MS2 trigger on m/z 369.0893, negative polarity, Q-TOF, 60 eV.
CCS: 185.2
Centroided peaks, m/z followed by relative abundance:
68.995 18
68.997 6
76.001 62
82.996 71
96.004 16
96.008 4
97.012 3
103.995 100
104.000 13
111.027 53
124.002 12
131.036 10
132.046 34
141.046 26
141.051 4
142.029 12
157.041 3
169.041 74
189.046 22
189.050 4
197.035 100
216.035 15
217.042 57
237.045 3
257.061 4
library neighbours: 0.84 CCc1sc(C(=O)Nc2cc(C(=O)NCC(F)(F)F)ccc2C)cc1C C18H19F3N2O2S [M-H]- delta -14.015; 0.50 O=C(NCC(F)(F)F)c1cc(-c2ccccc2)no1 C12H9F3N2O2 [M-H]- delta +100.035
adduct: [M-H]-
neutral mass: 370.0963
candidate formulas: C17H17F3N2O2S (+0.8 ppm), C22H14F4O (-4.1 ppm), C10H20FN6O4PS (-6.1 ppm), C10H17F6N4O2P (-7.4 ppm); 143 CHNOPSFCl formulas within 10 ppm
formula: C17H17F3N2O2S
groups: amide, benzene ring, thiophene, trifluoromethyl
smiles: CCc1ccsc1C(=O)Nc1cc(C(=O)NCC(F)(F)F)ccc1C
